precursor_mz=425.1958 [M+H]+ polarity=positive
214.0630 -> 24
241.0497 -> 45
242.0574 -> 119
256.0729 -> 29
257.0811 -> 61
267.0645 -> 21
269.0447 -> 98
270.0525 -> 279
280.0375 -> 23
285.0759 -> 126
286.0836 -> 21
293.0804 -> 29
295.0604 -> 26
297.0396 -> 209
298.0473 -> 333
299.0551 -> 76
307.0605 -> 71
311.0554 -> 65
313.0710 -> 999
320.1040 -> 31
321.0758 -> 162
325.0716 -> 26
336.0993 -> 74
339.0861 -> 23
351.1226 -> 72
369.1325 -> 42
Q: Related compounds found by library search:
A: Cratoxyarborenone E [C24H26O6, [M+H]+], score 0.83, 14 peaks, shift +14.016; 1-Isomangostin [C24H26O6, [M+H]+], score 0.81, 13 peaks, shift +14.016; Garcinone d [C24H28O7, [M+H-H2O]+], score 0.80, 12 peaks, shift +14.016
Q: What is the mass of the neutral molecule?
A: 424.1886
Q: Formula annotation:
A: C25H28O6
Q: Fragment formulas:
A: 313.0710 C17H13O6+; 298.0473 C16H10O6+; 270.0525 C15H10O5+
Q: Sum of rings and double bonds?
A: 12
Q: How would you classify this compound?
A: Benzopyrans
Q: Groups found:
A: phenol; methoxy; benzene ring; prenyl
Q: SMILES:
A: COc1cc2oc3cc(O)c(CC=C(C)C)c(O)c3c(=O)c2c(CC=C(C)C)c1OC
Q: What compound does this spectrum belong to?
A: Cowaxanthone B
Q: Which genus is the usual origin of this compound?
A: Garcinia
Q: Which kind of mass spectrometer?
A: Orbitrap ID-X
Q: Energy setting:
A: NCE 60
